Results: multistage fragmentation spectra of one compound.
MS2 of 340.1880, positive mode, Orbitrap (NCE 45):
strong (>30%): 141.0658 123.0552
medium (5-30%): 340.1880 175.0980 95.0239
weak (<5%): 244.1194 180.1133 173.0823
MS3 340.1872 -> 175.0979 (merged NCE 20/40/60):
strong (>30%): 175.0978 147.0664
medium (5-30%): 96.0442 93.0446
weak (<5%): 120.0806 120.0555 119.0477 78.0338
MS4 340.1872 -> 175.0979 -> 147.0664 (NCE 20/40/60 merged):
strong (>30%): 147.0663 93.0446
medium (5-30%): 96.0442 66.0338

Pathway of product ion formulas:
C17H22N7O+ -(C8H11N3O)-> C9H11N4+ -(C2H4)-> C7H7N4+
Adduct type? [M+H]+
Formula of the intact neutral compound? C17H21N7O
Proposed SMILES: CCn1ccc(C(=O)N2CCCN(c3nnc4ccccn34)CC2)n1
Name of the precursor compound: (1-ethyl-1H-pyrazol-3-yl)(4-[1,2,4]triazolo[4,3-a]pyridin-3-yl-1,4-diazepan-1-yl)methanone
